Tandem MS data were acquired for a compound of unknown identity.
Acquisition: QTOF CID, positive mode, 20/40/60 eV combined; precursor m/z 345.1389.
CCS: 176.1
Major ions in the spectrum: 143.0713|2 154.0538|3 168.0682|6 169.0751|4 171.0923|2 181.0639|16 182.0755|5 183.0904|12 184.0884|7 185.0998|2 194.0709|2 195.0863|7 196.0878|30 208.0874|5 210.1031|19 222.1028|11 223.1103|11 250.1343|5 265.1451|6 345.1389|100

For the [M+H]+ case the neutral comes to 345.1389 - 1.0073 = 344.1316 Da.
Formula: C17H20N4O2S, +2.7 ppm, RDBE 10 (one of 73 candidates at 10 ppm).
Product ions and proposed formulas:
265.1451 C16H17N4+, loss of CH4O2S
250.1343 C16H16N3+, loss of CH5NO2S
222.1028 C14H12N3+, loss of C3H9NO2S
210.1031 C13H12N3+, loss of C4H9NO2S
208.0874 C13H10N3+, loss of C4H11NO2S
196.0878 C12H10N3+, loss of C5H11NO2S
184.0884 C11H10N3+, loss of C6H11NO2S
168.0682 C11H8N2+, loss of C6H13N2O2S
Taken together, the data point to Cc1cccc2c(N3CCC(NS(C)(=O)=O)CC3)c(C#N)cnc12 (C17H20N4O2S).
